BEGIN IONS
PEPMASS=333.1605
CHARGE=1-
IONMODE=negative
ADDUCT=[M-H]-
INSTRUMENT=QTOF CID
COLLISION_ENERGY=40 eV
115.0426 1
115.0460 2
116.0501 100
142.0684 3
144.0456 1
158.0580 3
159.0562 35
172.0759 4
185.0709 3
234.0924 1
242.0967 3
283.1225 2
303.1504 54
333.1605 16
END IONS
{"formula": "C21H22N2O2", "groups": "amide; alcohol; benzene ring; indole; piperidine", "smiles": "O=C(c1cc2ccccc2[nH]1)N1CCC(c2ccccc2CO)CC1"}
